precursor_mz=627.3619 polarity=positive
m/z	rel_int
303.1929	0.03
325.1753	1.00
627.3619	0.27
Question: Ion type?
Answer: [2M+Na]+
Question: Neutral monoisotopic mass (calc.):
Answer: 302.1855
Question: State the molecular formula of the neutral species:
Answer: C15H22N6O
Question: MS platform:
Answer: Bruker timsTOF Pro 2
Question: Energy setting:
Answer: 20 eV
Question: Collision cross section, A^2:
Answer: 255.0
